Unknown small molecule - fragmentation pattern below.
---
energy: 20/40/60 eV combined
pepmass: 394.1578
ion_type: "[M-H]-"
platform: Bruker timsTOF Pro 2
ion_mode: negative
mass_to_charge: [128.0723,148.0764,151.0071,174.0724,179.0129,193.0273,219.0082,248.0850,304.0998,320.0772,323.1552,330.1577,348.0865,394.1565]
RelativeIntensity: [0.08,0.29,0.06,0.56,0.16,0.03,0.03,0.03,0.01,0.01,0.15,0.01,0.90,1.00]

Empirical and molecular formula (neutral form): C22H22FN3O3
Assigned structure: Cc1cnn(-c2ccc(C(C)NC(=O)CCc3ccc(C(=O)O)cc3)cc2F)c1
